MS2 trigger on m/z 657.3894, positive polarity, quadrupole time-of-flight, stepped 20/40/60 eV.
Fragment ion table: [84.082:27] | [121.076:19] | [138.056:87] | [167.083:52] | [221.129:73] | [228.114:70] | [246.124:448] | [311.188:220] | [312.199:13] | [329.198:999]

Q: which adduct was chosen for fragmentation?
[2M+H]+
Composition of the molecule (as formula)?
C18H24N4O2
Write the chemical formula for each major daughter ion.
329.198 C18H25N4O2+; 311.188 C18H23N4O+; 246.124 C13H16N3O2+; 221.129 C12H17N2O2+; 138.056 C7H8NO2+
Key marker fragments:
84.082 = tetrahydropyridinium (piperidine type)
What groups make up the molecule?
amide, secondary amine, pyridine, piperidine
What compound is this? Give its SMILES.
CCCc1nc(C(=O)N(Cc2ccccn2)C2CCNCC2)co1
